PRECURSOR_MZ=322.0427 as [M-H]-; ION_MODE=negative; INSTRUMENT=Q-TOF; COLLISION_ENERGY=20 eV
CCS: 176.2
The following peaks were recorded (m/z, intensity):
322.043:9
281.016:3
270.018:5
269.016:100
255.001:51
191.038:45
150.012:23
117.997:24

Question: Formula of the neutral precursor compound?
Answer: C14H14ClN3O2S
Question: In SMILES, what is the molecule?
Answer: N#CCCCS(=O)(=O)Cc1ccn(-c2ccc(Cl)cc2)n1
